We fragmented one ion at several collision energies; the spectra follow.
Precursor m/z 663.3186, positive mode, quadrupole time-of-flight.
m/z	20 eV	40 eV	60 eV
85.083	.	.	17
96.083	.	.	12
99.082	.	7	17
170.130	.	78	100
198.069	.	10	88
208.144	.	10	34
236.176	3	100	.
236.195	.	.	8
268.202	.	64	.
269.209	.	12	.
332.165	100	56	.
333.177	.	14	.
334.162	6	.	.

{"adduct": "[2M+H]+", "fragments": "198.069 C8H12N3OS+, 170.130 C8H16N3O+, 99.082 C6H11O+", "formula": "C14H25N3O4S", "smiles": "C1(N2CCNC2=O)CCCN(S(=O)(=O)C2(COC)CCC2)C1"}
